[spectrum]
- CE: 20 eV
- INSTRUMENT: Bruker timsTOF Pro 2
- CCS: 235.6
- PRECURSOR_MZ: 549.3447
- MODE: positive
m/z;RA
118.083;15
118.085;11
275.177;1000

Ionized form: [2M+H]+. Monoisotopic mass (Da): 274.1681. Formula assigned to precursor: C32H45N4O4+. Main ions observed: 275.177 C16H23N2O2+. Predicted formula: C16H22N2O2. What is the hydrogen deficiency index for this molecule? 7. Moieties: amide, pyridine, piperidine. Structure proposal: O=C(CCc1ccc(=O)[nH]c1)N1CCCC(C2CC2)C1.
